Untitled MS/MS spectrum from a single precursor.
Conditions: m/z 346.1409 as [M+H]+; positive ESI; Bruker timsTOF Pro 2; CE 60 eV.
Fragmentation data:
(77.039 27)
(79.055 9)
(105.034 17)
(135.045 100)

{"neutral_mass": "345.1325", "precursor_ion": "C17H20N3O5+", "fragments": "135.045 C8H7O2+; 105.034 C7H5O+; 79.055 C6H7+; 77.039 C6H5+", "diagnostic_ions": "135.045 = methylenedioxybenzyl or methoxybenzoyl, 77.039 = phenyl", "formula": "C17H19N3O5", "rdbe": "10", "groups": "ester; amide; methoxy; benzene ring; pyrazole", "smiles": "COC(=O)c1c(C)nn(CC(=O)NCc2ccc3c(c2)OCO3)c1C"}
